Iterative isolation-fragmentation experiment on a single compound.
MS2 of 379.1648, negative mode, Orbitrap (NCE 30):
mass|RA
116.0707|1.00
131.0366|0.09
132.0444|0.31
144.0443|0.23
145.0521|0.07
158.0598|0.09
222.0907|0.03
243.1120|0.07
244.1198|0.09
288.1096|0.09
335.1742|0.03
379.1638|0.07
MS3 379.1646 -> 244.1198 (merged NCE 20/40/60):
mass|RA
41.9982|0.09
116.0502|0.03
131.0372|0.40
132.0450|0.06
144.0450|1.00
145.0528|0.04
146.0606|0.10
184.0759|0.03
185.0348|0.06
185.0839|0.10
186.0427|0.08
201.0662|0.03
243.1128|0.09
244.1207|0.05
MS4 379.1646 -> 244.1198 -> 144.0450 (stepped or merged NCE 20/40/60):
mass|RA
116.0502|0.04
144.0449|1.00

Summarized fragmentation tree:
C22H23N2O4- -(C8H7O2)-> C14H16N2O2- -(C5H10NO)-> C9H6NO-
ADDUCT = [M-H]-
FORMULA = C22H24N2O4
SMILES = n1(CC(=O)NC(C(=O)O)C(C)C)ccc2ccc(OCc3ccccc3)cc21
